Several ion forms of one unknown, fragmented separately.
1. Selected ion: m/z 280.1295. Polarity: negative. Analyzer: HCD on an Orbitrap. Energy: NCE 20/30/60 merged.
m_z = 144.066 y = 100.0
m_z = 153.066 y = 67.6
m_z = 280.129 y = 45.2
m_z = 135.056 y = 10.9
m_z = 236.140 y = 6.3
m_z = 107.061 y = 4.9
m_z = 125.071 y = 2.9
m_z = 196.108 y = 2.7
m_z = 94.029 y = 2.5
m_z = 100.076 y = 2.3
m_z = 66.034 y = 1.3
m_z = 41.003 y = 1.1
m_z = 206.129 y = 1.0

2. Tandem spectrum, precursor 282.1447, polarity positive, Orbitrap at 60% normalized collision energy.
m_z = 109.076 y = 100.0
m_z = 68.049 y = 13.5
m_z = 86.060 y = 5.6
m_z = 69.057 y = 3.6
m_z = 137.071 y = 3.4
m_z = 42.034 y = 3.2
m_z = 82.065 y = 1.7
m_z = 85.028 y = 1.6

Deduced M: 281.1368 from 280.1295 as [M-H]-, 281.1374 from 282.1447 as [M+H]+.
FORMULA: C13H19N3O4
FRAGMENTS: from the [M-H]- precursor, 236.140 C12H18N3O2-; 144.066 C6H10NO3-; 135.056 C7H7N2O-; 107.061 C6H7N2-
SMILES: Cc1n[nH]c(C)c1CC(=O)N1CCOC(CC(=O)O)C1
